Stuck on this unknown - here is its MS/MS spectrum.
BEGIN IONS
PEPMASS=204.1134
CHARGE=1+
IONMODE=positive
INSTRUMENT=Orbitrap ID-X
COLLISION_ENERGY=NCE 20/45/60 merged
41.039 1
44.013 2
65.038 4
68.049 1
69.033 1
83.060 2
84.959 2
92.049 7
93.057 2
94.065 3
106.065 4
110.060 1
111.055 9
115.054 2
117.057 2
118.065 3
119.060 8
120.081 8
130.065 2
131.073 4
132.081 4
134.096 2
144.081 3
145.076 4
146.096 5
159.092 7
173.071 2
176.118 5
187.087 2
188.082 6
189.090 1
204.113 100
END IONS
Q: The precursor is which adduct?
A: [M+H]+
Q: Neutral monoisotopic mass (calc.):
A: 203.1059
Q: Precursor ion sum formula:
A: C11H14N3O+
Q: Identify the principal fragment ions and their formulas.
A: 188.082 C10H10N3O+, 176.118 C10H14N3+, 159.092 C10H11N2+, 146.096 C10H12N+, 145.076 C9H9N2+, 119.060 C7H7N2+, 111.055 C5H7N2O+, 92.049 C6H6N+
Q: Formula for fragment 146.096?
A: C10H12N+
Q: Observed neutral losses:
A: CO (carbon monoxide) to 176.118; CH3NO (formamide (or NH3 + CO)) to 159.092
Q: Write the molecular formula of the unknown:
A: C11H13N3O
Q: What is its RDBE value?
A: 7
Q: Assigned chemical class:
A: Benzenoids > Benzene and substituted derivatives > Aniline and substituted anilines
Q: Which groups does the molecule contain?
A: lactam; aniline nitrogen; benzene ring
Q: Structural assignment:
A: CC1CC(=O)NN=C1c1ccc(N)cc1
